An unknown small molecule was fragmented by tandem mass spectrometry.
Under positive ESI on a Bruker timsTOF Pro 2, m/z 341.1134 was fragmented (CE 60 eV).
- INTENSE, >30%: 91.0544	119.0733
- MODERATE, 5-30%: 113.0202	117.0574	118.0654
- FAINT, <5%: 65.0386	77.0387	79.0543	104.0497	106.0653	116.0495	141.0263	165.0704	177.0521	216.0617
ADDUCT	[M+H]+
DIAGNOSTIC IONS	91.0544 = benzyl/tropylium
FORMULA	C16H18F2N2O2S
GROUPS	tertiary amine, aniline nitrogen, sulfonamide, benzene ring, aryl fluoride
SMILES	Cc1ccc(CN(C)C)cc1NS(=O)(=O)c1cccc(F)c1F
